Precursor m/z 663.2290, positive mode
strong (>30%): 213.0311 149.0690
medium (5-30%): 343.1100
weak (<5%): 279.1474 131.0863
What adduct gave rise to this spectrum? [2M+Na]+. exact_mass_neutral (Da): 320.1195. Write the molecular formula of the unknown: C16H20N2O3S. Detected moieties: sulfone; benzene ring. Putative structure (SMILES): CCCc1nc(CS(=O)(=O)C2CCCc3ccccc32)no1. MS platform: Bruker timsTOF Pro 2. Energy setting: 40 eV. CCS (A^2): 248.5.
